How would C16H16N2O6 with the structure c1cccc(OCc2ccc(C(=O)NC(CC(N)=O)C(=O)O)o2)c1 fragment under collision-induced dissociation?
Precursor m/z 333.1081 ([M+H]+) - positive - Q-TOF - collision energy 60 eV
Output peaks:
strong (>30%): 108.0214 80.0260 115.0547 145.0654 128.0625 91.0547 79.0182 117.0703 81.0336 77.0387 127.0552
medium (5-30%): 124.0405 96.0450 122.0606 99.0083 125.0467 132.0456 95.0498 94.0651 97.0278
Collision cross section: 179.9
